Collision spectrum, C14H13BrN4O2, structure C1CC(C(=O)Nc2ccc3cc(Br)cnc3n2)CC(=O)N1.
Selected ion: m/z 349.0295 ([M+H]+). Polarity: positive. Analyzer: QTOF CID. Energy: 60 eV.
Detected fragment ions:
| m/z | rel. int. | ion |
|---|---|---|
| 98.0605 | 9 | C5H8NO+ |
| 118.0533 | 12 |  |
| 126.0557 | 8 | C6H8NO2+ |
| 127.0296 | 4 | C8H3N2+ |
| 128.0379 | 5 | C8H4N2+ |
| 144.0564 | 12 | C8H6N3+ |
| 145.0638 | 55 |  |
| 179.9448 | 8 |  |
| 206.9554 | 89 | C8H4BrN2+ |
| 223.9824 | 100 | C8H7BrN3+ |
| 224.9774 | 12 |  |
